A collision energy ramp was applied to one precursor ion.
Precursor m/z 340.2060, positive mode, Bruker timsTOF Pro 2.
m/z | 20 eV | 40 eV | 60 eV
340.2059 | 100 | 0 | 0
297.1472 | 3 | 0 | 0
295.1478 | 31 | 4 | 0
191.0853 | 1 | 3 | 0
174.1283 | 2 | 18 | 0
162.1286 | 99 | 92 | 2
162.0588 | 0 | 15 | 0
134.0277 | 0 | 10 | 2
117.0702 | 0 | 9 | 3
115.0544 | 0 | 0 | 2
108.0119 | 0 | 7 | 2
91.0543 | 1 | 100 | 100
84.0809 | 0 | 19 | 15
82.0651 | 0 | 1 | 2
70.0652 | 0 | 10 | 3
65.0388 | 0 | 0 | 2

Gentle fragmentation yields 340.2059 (C17H30N3O2S+) as the main ion, while stronger fragmentation makes 91.0543 (C7H7+) the main ion.
adduct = [M+H]+
formula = C17H29N3O2S
smiles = CN(C)C(CNC1CCN(S(C)(=O)=O)CC1)Cc1ccccc1
